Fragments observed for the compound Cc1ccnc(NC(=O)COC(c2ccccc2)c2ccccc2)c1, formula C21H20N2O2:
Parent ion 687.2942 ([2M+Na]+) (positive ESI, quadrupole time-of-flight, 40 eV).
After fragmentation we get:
355.1409 999
167.0854 84
220.0800 45
297.1390 38
188.0577 29
Ion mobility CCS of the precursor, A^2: 283.1
